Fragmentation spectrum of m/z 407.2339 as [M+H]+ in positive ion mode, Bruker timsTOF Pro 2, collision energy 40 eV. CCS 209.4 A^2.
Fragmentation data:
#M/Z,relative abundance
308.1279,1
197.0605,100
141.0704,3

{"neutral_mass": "406.2256", "formula": "C25H30N2O3", "smiles": "O=C(c1ccc(Oc2ccccc2)cc1)N1CCC(C(=O)N2CCCCCC2)CC1"}
